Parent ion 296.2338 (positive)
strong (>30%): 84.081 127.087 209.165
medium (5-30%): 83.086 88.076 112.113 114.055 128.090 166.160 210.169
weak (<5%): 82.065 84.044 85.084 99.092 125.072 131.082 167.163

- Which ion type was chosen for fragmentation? [M+H]+
- Mass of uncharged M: 295.2260
- What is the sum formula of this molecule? C16H29N3O2
- Which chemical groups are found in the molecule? alcohol, tertiary amine, urea, pyrrolidine
- Compound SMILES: O=C(NCC1CCCN1C1CCCCC1)N1CC(CO)C1
- What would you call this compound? N-[(1-cyclohexylpyrrolidin-2-yl)methyl]-3-(hydroxymethyl)azetidine-1-carboxamide
- Instrument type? Bruker timsTOF Pro 2
- Collision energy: 40 eV
- Collision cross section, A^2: 173.1
